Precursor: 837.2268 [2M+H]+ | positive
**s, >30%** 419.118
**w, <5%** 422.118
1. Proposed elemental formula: C22H18N4O3S
2. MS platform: Bruker timsTOF Pro 2
3. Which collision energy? 20 eV
4. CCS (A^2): 280.5
